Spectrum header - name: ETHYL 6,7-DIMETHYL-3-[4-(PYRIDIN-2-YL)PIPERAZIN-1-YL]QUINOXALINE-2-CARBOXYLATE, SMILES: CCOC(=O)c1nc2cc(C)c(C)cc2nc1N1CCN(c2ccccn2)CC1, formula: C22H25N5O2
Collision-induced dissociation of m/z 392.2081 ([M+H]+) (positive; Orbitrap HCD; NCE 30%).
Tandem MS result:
above 30% of base peak | 121.076 [C7H9N2+]	272.139 [C15H18N3O2+]	346.166 [C20H20N5O+]
5-30% | 392.208 [C22H26N5O2+]	252.113 [C15H14N3O+]	328.155 [C20H18N5+]	200.118 [C12H14N3+]	240.113 [C14H14N3O+]
